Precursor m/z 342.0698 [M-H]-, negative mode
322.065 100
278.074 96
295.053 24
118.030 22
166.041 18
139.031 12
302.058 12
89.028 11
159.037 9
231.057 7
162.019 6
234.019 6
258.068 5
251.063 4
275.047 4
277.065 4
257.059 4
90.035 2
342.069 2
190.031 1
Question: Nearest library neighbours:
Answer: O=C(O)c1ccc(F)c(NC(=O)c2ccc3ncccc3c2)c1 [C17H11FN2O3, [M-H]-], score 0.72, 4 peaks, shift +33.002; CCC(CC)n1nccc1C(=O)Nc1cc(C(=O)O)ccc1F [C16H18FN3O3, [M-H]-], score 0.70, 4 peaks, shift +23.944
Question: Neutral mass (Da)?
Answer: 343.0768
Question: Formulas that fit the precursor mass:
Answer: C17H11F2N3O3 (+0.7 ppm), C8H16F2N7O2PS (-6.2 ppm), C10H14N7O5P (-6.8 ppm), C10H14FN9S2 (-7.8 ppm); 96 CHNOPSFCl formulas within 10 ppm
Question: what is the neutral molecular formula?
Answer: C17H11F2N3O3
Question: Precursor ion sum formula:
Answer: C17H10F2N3O3-
Question: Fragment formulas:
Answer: 322.065 C17H9FN3O3-, 302.058 C17H8N3O3-, 278.074 C16H9FN3O-, 166.041 C10H4N3-, 118.030 C7H4NO-
Question: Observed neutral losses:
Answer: FH (hydrogen fluoride) to 322.065
Question: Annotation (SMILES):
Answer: O=C(O)c1ccc(F)c(NC(=O)c2ccc(-n3cccn3)c(F)c2)c1
Question: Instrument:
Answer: Bruker timsTOF Pro 2
Question: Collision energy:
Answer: 20/40/60 eV combined
Question: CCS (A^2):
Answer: 177.7
